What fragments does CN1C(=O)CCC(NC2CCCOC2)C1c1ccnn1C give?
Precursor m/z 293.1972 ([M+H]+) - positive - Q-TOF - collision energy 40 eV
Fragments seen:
85.0650 ... 39% "C5H9O+", 95.0608 ... 80% "C5H7N2+", 109.0769 ... 18% "C6H9N2+", 121.0765 ... 14% "C7H9N2+", 124.0868 ... 18% "C6H10N3+", 133.0768 ... 28% "C8H9N2+", 135.0922 ... 20% "C8H11N2+", 136.0875 ... 31% "C7H10N3+", 138.1032 ... 26% "C7H12N3+", 150.1032 ... 100% "C8H12N3+", 164.1190 ... 28% "C9H14N3+", 166.0868 ... 44% "C9H12NO2+", 178.0983 ... 56% "C9H12N3O+", 208.1451 ... 29% "C11H18N3O+", 216.1144 ... 14% "C12H14N3O+", 220.1452 ... 44% "C12H18N3O+"
CCS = 169.6
